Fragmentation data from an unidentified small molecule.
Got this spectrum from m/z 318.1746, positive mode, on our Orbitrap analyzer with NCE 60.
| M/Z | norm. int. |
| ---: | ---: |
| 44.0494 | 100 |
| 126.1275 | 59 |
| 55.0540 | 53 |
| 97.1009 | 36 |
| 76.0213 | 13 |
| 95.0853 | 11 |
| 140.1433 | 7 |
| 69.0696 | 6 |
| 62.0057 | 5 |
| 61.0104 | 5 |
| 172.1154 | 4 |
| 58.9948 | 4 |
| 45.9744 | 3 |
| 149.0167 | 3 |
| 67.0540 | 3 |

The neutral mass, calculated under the [M+H]+ assumption, is 318.1746 - 1.0073 = 317.1673 Da.
Within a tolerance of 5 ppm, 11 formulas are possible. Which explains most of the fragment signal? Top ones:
C16H23N5S -0.3 ppm, 100%
C15H25ClFN3O +1.0 ppm, 89%
C13H24FN5OS -3.9 ppm, 99%
C15H27NO4S +3.9 ppm, 99%
C16H23N5S explains the most fragment signal, so it is taken as the formula (-0.3 ppm, 8 rings plus double bonds).
My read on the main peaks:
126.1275 C8H16N+, loss of C8H8N4S
97.1009 C7H13+, loss of C9H11N5S
76.0213 C2H6NS+, loss of C14H18N4
55.0540 C4H7+, loss of C12H17N5S
44.0494 C2H6N+, loss of C14H18N4S
Fragment-to-structure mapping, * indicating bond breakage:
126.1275 *CNCC1CCCCC1
97.1009 *CC1CCCCC1
76.0213 *NCCS*
This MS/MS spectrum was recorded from c1ccc(-n2nnnc2SCCNCC2CCCCC2)cc1, which has the formula C16H23N5S.
